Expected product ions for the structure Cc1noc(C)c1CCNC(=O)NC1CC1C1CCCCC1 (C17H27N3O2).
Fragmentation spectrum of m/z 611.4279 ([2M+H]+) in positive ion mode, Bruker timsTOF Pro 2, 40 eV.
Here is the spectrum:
DOMINANT (>30%): 140.1439 [C9H18N+] | INTERMEDIATE (5-30%): 123.1171 [C9H15+]; 167.0821 [C8H11N2O2+]; 196.1085 [C9H14N3O2+]; 306.2173 [C17H28N3O2+] | MINOR (<5%): 81.0696 [C6H9+]
